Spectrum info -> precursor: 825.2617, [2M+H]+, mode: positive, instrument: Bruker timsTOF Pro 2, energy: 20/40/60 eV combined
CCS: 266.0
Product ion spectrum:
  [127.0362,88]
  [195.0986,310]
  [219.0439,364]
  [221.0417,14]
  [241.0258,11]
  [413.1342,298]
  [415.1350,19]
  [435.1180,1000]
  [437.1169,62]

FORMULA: C19H22F2N2O4S
GROUPS: amide, sulfonamide, benzene ring, furan, aryl fluoride
SMILES: c1cc(S(=O)(=O)N(C)C)oc1C(=O)NC1(c2ccc(F)cc2F)CCCCC1
